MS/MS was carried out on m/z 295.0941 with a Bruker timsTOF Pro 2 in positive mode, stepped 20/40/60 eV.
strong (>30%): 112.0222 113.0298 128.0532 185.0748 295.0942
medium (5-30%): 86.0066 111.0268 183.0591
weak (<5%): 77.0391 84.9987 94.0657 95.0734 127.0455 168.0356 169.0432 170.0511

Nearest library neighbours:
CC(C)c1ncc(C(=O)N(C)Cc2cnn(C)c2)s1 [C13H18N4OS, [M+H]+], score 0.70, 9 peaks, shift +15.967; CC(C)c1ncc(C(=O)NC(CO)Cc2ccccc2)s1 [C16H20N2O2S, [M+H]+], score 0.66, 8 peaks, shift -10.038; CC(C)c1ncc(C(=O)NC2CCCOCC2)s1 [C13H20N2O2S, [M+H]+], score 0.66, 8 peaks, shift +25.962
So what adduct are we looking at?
[M+H]+
Monoisotopic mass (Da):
294.0861
Determine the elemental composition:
C14H18N2OS2
Propose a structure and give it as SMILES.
CC(C)c1ncc(C(=O)N(C)C(C)c2cccs2)s1
